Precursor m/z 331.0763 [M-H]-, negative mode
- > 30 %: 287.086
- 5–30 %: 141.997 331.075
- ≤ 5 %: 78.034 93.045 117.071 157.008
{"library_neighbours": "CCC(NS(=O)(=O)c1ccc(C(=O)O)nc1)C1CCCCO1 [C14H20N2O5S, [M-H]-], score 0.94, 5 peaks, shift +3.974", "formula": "C16H16N2O4S", "rdbe": "10", "groups": "carboxylic acid, sulfonamide, benzene ring, pyridine", "smiles": "O=C(O)c1ccc(S(=O)(=O)NCC2CC2c2ccccc2)cn1", "name": "5-({[(1S,2S)-2-phenylcyclopropyl]methyl}sulfamoyl)pyridine-2-carboxylic acid", "instrument": "Bruker timsTOF Pro 2", "collision_energy": "20/40/60 eV combined", "ccs": "177.6"}
